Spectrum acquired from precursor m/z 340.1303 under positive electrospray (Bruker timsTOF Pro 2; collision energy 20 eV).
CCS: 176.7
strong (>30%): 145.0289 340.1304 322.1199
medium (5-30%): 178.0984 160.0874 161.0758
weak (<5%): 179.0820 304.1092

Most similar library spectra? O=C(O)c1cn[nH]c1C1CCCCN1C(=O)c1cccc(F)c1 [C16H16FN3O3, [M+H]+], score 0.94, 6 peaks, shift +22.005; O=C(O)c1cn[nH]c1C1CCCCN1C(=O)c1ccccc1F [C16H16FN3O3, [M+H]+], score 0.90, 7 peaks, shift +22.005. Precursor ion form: [M+H]+. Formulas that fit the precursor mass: C18H17N3O4 (+3.3 ppm), C15H21N3O4S (-6.6 ppm), C15H27ClFNS2 (-8.0 ppm); 59 CHNOPSFCl formulas within 10 ppm. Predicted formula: C18H17N3O4. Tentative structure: C1CCC(c2[nH]ncc2C(=O)O)N(C(=O)c2coc3ccccc23)C1.
